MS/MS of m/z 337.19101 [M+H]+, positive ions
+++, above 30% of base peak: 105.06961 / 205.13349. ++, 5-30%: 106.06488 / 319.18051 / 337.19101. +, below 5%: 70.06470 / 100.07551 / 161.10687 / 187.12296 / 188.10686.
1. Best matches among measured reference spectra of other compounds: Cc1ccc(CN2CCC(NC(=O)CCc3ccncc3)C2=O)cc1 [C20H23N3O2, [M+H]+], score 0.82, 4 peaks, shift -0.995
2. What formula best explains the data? C21H24N2O2
3. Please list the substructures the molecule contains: amide; lactam; benzene ring
4. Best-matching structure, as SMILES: c1c(NC(=O)Cc2cccc(C)c2)ccc(C)c1N1CCCCC1=O
5. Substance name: N-[4-methyl-3-(2-oxopiperidin-1-yl)phenyl]-2-(3-methylphenyl)acetamide
6. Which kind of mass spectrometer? Orbitrap ID-X
7. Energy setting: NCE 45%
